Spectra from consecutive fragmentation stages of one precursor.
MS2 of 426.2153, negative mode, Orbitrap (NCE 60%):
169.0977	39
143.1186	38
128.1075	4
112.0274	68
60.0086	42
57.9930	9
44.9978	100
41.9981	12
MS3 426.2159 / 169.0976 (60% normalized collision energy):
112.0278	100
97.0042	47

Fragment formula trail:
C21H33ClN3O4-, minus C13H20ClNO2 gives C8H13N2O2-
{"adduct": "[M+Cl]-", "formula": "C21H33N3O4", "smiles": "CNC(=O)C(NC(=O)C(CCCc1ccccc1)C(C)N(O)C=O)C(C)(C)C"}
